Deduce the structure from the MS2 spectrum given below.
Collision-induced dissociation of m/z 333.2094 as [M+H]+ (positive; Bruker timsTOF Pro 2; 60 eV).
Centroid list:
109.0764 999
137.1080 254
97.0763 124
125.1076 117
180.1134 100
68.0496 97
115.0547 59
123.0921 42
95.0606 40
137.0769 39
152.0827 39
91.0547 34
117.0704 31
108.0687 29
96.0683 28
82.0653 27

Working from [M+H]+: M = 333.2094 - 1.0073 = 332.2021 Da.
Accurate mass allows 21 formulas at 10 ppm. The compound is C18H25FN4O (+2.7 ppm, 8 rings plus double bonds).
Given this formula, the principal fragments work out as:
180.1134 C9H14N3O+, loss of C9H12FN
152.0827 C7H10N3O+, loss of C11H16FN
137.0769 C9H10F+, loss of C9H16N4O
125.1076 C7H13N2+, loss of C11H13FN2O
123.0921 C7H11N2+, loss of C11H15FN2O
115.0547 C9H7+, loss of C9H19FN4O
109.0764 C6H9N2+, loss of C12H17FN2O
97.0763 C5H9N2+, loss of C13H17FN2O
95.0606 C5H7N2+, loss of C13H19FN2O
Pieces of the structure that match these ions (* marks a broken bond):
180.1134 *C(=O)NCc1c(C)nn(CC)c1C
152.0827 *C(=O)NCc1c(C)nn(*)c1C
137.0769 *C(C)c1ccc(F)c(C)c1
125.1076 *c1c(C)nn(CC)c1C
Formula C18H25FN4O - structure CCn1nc(C)c(CNC(=O)NC(C)c2ccc(F)c(C)c2)c1C.
